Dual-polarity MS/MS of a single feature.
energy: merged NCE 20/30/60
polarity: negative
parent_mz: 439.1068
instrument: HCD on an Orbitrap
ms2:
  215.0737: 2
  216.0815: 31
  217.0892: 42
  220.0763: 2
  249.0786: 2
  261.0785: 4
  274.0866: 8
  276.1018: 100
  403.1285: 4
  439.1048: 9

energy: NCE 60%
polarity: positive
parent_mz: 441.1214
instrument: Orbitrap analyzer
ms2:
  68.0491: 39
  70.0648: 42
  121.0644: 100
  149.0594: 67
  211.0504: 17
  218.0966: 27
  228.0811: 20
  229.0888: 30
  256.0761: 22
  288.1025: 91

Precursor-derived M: 440.1141 from 439.1068 as [M-H]-; 440.1141 from 441.1214 as [M+H]+.
{"formula": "C23H21ClN2O5", "fragments": "from the [M-H]- precursor, 403.1285 C23H19N2O5-; 274.0866 C18H12NO2-; 217.0892 C16H11N-; 216.0815 C16H10N-", "smiles": "COC(=O)c1ccc(C2c3[nH]c4ccccc4c3CC(C(=O)OC)N2C(=O)CCl)cc1", "name": "RSL3"}
